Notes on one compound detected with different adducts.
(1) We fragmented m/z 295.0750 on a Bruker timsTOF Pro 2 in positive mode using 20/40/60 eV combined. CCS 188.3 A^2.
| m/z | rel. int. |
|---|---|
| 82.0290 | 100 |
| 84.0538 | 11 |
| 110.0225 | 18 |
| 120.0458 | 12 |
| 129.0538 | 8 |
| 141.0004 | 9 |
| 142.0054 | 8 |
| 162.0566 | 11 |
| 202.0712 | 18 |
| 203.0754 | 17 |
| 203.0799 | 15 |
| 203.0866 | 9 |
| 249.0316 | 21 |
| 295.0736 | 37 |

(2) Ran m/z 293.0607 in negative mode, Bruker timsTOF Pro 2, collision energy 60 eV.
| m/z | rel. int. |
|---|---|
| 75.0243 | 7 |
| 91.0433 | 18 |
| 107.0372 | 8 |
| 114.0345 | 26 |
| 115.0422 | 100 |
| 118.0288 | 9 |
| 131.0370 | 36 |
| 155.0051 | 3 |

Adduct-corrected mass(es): 294.0677 from 295.0750 as [M+H]+; 294.0680 from 293.0607 as [M-H]-.
Which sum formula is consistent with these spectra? C13H14N2O4S
Annotate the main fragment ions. from the [M+H]+ precursor, 249.0316 C11H9N2O3S+, 203.0799 C11H11N2O2+, 141.0004 C6H5O2S+, 110.0225 C5H4NO2+, 82.0290 C4H4NO+
Which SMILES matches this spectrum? CCS(=O)(=O)c1ccc(NC(=O)c2cc(C)no2)cc1
